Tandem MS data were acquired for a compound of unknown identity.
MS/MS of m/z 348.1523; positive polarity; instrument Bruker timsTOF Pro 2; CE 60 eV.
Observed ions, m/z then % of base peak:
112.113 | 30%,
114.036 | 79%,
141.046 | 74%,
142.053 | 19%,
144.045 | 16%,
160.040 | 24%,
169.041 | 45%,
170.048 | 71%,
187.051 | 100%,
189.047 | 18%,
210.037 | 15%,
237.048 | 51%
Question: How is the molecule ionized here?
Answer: [M+H]+
Question: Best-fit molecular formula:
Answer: C18H19F2N3O2
Question: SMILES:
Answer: O=C(c1c[nH]nc1-c1cccc(OC(F)F)c1)N1CCCC2(CC2)C1
